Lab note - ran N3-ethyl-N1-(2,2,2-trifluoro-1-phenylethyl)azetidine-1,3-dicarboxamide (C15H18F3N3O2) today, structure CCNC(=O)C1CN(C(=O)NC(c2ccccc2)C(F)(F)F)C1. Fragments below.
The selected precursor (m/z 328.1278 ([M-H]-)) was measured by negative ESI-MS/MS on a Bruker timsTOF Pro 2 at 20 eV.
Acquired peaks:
98.061(71), 127.088(999), 176.040(23), 189.046(52), 200.033(23), 239.070(60), 268.108(86), 308.122(299)
